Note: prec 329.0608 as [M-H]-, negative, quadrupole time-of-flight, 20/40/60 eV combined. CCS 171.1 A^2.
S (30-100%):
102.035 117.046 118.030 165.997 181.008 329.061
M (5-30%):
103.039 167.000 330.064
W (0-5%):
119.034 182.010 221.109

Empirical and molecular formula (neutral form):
C16H14N2O4S
Major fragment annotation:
181.008 C7H5N2O2S-; 165.997 C7H4NO2S-; 102.035 C7H4N-
Canonical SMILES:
N#Cc1ccc(S(=O)(=O)NC(Cc2ccccc2)C(=O)O)cc1
